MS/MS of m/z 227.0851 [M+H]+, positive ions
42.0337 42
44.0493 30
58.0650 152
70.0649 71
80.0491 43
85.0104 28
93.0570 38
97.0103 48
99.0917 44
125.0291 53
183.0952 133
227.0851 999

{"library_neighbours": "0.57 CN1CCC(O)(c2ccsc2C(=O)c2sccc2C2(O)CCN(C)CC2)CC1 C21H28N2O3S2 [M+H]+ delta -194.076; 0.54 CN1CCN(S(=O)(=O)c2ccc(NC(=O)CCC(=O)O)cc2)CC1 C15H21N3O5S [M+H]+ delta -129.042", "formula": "C10H14N2O2S", "rdbe": "5", "smiles": "CN1CCN(c2ccc(C(=O)O)s2)CC1", "instrument": "Orbitrap ID-X", "collision_energy": "merged NCE 15/20/30/60"}
